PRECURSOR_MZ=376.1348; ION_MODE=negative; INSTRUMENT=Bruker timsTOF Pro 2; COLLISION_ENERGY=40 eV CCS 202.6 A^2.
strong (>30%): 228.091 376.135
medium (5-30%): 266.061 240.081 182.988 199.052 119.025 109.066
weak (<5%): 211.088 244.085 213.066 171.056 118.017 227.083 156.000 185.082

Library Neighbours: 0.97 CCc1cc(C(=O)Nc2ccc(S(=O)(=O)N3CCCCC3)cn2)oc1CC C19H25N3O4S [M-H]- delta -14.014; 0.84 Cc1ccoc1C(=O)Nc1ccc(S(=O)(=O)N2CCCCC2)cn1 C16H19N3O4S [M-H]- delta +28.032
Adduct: [M-H]-
Candidate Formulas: C18H23N3O4S (+3.0 ppm), C11H23F3N5O4P (-5.0 ppm), C17H26F2NO2PS (+8.2 ppm); 98 CHNOPSFCl formulas within 10 ppm
Formula: C18H23N3O4S
Groups: amide; sulfonamide; pyridine; piperidine; furan
Smiles: CCc1oc(C(=O)Nc2ccc(S(=O)(=O)N3CCCCC3)cn2)cc1C
